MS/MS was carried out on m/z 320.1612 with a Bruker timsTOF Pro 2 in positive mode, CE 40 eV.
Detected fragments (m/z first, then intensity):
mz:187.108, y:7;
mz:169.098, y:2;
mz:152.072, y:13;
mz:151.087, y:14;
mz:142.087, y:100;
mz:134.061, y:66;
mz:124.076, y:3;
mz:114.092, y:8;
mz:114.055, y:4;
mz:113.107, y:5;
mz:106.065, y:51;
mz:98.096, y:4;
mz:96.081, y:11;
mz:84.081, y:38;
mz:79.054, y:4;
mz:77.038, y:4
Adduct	[M+H]+
Formula	C16H21N3O4
Name	2-{3-[2-(4-methylpyridin-3-yl)acetamido]-2-oxoazepan-1-yl}acetic acid
Smiles	Cc1ccncc1CC(=O)NC1CCCCN(CC(=O)O)C1=O
